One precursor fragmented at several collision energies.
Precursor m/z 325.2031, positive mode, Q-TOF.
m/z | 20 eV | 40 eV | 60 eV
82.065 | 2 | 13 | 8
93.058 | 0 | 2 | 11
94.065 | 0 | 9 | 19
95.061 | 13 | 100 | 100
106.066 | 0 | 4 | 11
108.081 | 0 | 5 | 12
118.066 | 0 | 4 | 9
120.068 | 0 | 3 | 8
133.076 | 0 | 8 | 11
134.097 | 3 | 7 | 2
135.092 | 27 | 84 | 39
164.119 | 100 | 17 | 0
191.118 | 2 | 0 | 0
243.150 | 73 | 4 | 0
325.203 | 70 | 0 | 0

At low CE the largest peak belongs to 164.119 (C9H14N3+); by high CE, 95.061 (C5H7N2+) is largest.
{"adduct": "[M+H]+", "fragments": "243.150 C15H19N2O+; 164.119 C9H14N3+; 135.092 C8H11N2+; 133.076 C8H9N2+; 108.081 C7H10N+; 106.066 C7H8N+; 95.061 C5H7N2+; 94.065 C6H8N+", "formula": "C19H24N4O", "smiles": "Cn1cc(C2CCCN2CC(=O)N2CCCc3ccccc32)cn1"}
